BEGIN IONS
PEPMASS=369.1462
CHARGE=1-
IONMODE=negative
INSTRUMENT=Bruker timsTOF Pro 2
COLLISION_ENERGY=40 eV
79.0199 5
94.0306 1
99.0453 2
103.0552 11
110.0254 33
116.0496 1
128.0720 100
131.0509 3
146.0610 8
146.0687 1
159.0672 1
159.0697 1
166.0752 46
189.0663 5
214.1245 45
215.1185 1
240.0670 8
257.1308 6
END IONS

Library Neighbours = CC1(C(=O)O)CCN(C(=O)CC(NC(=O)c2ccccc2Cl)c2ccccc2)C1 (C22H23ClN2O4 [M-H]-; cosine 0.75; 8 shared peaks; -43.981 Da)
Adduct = [M-H]-
Formula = C20H22N2O5
Fragments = 214.1245 C14H16NO-, 166.0752 C8H10N2O2-, 128.0720 C6H10NO2-
Smiles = O=C(NC(Cc1ccccc1)C(=O)N1CCCC(C(=O)O)C1)c1ccco1
